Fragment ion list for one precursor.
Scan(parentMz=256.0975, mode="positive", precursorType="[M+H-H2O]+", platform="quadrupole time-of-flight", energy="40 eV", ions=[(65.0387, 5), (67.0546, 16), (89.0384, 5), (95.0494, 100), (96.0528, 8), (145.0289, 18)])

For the [M+H-H2O]+ case the neutral comes to 256.0975 + 17.0033 = 273.1008 Da.
Entry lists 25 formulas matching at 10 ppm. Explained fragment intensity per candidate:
C8H15N7O2S 0.0 ppm, 95%
C15H15NO4 +2.5 ppm, 95%
C10H16ClN5O2 +5.6 ppm, 95%
Parsimony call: C15H15NO4 (+2.5 ppm, RDBE 9) beats C8H15N7O2S, which covers the fragments equally but needs more heteroatom kinds.
Here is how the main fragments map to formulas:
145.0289 C9H5O2+, loss of C6H9NO
95.0494 C6H7O+, loss of C9H7NO2
89.0384 C7H5+, loss of C8H9NO3
67.0546 C5H7+, loss of C10H7NO3
65.0387 C5H5+, loss of C10H9NO3
Correct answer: O=C(NC1CCCC1C(=O)O)c1cc2ccccc2o1 with formula C15H15NO4
